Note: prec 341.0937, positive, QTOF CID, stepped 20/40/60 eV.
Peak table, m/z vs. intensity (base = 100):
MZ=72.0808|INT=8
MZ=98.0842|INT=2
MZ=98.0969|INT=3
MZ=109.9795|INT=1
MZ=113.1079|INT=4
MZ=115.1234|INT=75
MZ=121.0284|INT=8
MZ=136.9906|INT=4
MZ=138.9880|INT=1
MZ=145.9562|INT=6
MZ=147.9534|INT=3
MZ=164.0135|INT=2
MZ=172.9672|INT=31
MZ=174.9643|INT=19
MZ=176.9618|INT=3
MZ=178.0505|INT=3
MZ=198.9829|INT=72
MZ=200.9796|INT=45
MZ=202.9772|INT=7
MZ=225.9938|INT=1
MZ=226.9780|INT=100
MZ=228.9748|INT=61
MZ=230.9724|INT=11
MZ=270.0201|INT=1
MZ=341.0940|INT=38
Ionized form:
[M+H]+
State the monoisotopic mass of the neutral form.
340.0858
Ion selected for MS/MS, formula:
C15H19Cl2N4O+
Key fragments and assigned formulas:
226.9780 C9H5Cl2N2O+, 198.9829 C8H5Cl2N2+, 115.1234 C6H15N2+
Deduce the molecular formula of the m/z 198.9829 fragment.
C8H5Cl2N2+
Neutral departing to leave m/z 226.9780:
C6H14N2
Determine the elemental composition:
C15H18Cl2N4O
Double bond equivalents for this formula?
8
Annotated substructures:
amide; tertiary amine; pyridine; piperazine; imidazole; aryl chloride
Enter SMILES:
CC1CN(C)CCN1C(=O)Cc1cn2cc(Cl)cc(Cl)c2n1
What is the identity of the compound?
2-{6,8-dichloroimidazo[1,2-a]pyridin-2-yl}-1-(2,4-dimethylpiperazin-1-yl)ethan-1-one
